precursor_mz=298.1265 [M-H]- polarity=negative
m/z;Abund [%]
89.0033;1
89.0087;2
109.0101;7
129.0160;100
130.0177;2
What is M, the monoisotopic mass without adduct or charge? 299.1333
Formula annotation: C15H19F2NO3
Substructure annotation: carboxylic acid, tertiary amine, benzene ring, piperidine, aryl fluoride
Proposed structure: C1(Oc2ccc(F)cc2F)CCN(C(CC)C(=O)O)CC1
Instrument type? Bruker timsTOF Pro 2
Energy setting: 40 eV
Collision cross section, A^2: 174.2
